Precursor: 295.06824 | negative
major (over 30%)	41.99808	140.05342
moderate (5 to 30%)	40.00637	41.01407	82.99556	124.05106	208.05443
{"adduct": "[M-H]-", "formula": "C12H16N4OS2", "fragments": "140.05342 C7H10NS-, 82.99556 C4H3S-, 41.99808 CNO-", "smiles": "CCc1nnc(NC(=O)N(C)C(C)c2cccs2)s1", "name": "3-(5-ethyl-1,3,4-thiadiazol-2-yl)-1-methyl-1-[1-(thiophen-2-yl)ethyl]urea", "instrument": "Orbitrap ID-X", "collision_energy": "60% (normalized)"}
